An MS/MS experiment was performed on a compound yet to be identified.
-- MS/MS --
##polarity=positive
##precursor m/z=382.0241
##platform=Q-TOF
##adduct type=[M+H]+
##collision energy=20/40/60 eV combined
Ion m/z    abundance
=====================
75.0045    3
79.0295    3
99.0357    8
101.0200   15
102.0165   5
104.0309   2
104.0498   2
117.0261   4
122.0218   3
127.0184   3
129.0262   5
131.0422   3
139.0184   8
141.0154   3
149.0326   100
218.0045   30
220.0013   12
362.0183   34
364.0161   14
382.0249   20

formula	C13H11ClF3N3O3S
smiles	CS(=O)(=O)c1ccc(Cl)c(NC(=O)Cn2ccc(C(F)(F)F)n2)c1
name	N-(2-chloro-5-methanesulfonylphenyl)-2-[3-(trifluoromethyl)-1H-pyrazol-1-yl]acetamide
